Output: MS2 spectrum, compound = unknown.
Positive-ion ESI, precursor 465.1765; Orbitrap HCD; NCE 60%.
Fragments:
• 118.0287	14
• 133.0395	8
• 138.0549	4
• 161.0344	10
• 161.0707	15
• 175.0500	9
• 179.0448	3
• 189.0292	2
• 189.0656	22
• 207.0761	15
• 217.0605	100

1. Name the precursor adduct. [M+H]+
2. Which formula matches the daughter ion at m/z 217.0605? C11H9N2O3+
3. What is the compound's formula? C24H24N4O6
4. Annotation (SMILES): CCn1c(=O)[nH]c2cc(C(=O)N3CCC(C(=O)Nc4ccc5c(c4)OCO5)CC3)ccc2c1=O
